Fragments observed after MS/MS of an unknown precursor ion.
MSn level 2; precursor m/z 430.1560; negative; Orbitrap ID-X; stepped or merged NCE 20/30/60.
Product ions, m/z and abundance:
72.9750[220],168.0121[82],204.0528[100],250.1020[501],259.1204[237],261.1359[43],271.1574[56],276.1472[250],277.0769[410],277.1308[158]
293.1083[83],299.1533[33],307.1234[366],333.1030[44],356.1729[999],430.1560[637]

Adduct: [M-H]-
Precursor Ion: C20H24N5O4S-
Formula: C20H25N5O4S
Groups: amide; thioether; furan; pyrimidine
Smiles: Cn1c(=O)c2c(SCC(=O)NCc3ccco3)nc(CC(C)(C)C)nc2n(C)c1=O
